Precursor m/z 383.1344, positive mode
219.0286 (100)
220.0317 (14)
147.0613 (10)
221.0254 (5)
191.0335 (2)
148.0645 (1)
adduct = [M+H]+
candidate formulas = C20H19FN4OS (+2.0 ppm), C15H25F2N2O3PS (-5.3 ppm), C15H19F5N4S (+5.4 ppm), C25H19ClN2 (+9.0 ppm); 136 CHNOPSFCl formulas within 10 ppm
formula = C20H19FN4OS
groups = amide, benzene ring, piperazine, thiophene, pyrimidine, aryl fluoride
smiles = Cc1cc(C(=O)N2CCN(c3ncccn3)CC2)sc1-c1ccc(F)cc1
instrument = Bruker timsTOF Pro 2
collision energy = 40 eV
ccs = 191.2
